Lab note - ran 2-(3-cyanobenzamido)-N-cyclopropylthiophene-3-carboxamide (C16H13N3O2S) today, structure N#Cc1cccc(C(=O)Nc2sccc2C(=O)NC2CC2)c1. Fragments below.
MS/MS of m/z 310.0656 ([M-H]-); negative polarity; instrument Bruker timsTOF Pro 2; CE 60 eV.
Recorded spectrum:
strong [> 30 %]: m/z 102.035 96.999
medium [5–30 %]: m/z 95.992 123.985 150.997
weak [≤ 5 %]: m/z 225.010 147.057
